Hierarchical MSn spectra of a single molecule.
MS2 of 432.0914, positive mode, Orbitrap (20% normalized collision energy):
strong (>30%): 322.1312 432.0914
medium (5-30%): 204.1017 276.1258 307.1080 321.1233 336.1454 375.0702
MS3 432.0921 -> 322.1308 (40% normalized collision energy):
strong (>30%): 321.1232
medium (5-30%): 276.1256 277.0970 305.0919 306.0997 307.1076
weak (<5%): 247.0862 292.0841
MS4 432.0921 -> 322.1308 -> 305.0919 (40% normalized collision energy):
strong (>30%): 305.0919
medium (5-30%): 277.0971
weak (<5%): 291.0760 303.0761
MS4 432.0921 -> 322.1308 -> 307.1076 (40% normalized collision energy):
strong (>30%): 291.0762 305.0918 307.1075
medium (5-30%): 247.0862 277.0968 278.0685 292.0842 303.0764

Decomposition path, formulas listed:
C20H23BrN3O3+ -(CH5BrN)-> C19H18N2O3+ -(CH5)-> C18H13N2O3+
C20H23BrN3O3+ -(CH5BrN)-> C19H18N2O3+ -(CH3)-> C18H15N2O3+
{"adduct": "[M+H]+", "formula": "C20H22BrN3O3", "smiles": "CNC(=O)N1N=C(c2ccc(Br)cc2)c2cc(OC)c(OC)cc2CC1C"}
